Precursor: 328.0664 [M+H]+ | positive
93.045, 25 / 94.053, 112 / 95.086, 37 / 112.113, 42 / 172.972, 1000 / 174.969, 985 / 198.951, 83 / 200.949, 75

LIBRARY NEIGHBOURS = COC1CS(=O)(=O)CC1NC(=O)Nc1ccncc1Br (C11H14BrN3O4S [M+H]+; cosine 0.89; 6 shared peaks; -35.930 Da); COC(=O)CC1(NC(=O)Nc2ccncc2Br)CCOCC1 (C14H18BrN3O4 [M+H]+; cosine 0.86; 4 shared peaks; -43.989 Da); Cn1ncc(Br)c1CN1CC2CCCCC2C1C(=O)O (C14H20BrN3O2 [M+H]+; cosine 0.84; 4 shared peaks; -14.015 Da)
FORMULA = C13H18BrN3O2
FRAGMENTS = 198.951 C6H4BrN2O+, 172.972 C5H6BrN2+, 112.113 C7H14N+, 95.086 C7H11+, 94.053 C5H6N2+
SMILES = O=C(NCC1(O)CCCCC1)Nc1ccncc1Br
NAME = 1-(3-bromopyridin-4-yl)-3-[(1-hydroxycyclohexyl)methyl]urea
INSTRUMENT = Bruker timsTOF Pro 2
COLLISION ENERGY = 40 eV
CCS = 169.5
